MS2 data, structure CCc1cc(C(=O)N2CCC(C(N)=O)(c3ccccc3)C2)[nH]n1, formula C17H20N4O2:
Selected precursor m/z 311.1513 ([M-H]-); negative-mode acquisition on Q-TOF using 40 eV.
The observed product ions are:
<peaks>
- MZ=95.0610, I=50, assignment=C5H7N2-
- MZ=137.0729, I=5, assignment=C7H9N2O-
- MZ=138.0673, I=100, assignment=C6H8N3O-
- MZ=149.0609, I=3
- MZ=149.0967, I=2
- MZ=150.0702, I=3
- MZ=164.0855, I=6
- MZ=268.1467, I=8, assignment=C16H18N3O-
</peaks>
CCS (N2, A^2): 179.0
